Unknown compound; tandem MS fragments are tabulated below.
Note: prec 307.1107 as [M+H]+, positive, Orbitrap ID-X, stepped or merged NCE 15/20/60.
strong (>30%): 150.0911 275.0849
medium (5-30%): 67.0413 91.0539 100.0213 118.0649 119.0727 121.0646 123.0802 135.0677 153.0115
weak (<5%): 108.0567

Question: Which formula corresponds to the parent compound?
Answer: C15H18N2O3S
Question: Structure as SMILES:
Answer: COc1cccc(C(CNC(=O)Nc2cccs2)OC)c1
